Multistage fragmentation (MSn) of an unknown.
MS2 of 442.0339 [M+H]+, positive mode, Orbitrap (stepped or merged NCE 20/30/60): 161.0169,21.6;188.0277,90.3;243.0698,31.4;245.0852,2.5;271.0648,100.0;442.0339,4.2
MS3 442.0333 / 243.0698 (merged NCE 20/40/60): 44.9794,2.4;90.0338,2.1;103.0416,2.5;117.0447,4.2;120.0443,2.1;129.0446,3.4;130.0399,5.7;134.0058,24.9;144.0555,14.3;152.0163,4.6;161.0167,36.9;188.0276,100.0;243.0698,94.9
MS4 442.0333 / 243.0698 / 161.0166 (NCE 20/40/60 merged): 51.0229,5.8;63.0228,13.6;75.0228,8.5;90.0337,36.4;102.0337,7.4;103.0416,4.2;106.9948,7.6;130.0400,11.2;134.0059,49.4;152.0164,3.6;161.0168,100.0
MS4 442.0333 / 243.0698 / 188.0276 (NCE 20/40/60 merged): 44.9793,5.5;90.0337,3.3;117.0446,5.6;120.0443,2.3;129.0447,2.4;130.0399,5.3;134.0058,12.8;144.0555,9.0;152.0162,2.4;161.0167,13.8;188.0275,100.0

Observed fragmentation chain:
C19H17BrN5OS+, minus C7H6BrNO gives C12H11N4S+, minus C3H5N gives C9H6N3S+
Proposed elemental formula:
C19H16BrN5OS
Connectivity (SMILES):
CCc1nnc2c(SCC(=O)Nc3ccccc3Br)nc3ccccc3n12
